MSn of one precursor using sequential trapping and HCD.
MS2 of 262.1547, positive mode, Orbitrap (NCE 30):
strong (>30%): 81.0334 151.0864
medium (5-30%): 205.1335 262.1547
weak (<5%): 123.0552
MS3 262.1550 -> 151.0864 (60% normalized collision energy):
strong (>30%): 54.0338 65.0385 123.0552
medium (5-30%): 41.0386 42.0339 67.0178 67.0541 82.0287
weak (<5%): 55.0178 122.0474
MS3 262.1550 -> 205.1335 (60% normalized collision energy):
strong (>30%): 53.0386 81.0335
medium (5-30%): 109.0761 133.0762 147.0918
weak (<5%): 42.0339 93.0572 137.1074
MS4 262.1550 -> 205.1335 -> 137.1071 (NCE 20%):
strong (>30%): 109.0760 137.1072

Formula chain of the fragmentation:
C14H20N3O2+ -(C6H9NO)-> C8H11N2O+
C14H20N3O2+ -(C2H3NO)-> C12H17N2O+
ADDUCT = [M+H]+
FORMULA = C14H19N3O2
SMILES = CCn1nc(C)c(C(=O)N(C)Cc2ccoc2)c1C
